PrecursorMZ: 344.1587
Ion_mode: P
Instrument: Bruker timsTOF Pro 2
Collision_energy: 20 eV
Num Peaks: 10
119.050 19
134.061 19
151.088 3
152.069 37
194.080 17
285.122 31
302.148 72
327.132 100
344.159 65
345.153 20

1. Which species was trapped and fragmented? [M+H]+
2. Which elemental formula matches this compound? C16H20F3N3O2
3. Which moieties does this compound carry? amide, secondary amine, benzene ring, piperidine, trifluoromethyl
4. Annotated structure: CC(=O)N1CC(NCc2cccc(C(N)=O)c2)CCC1C(F)(F)F
